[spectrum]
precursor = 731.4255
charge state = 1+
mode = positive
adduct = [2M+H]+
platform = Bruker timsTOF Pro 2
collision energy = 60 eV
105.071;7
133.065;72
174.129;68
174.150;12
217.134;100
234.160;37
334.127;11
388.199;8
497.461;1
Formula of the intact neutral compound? C22H27N3O2. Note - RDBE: 11. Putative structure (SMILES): CC(NC(=O)NC1c2ccccc2CC1O)c1cccc(N2CCCC2)c1.
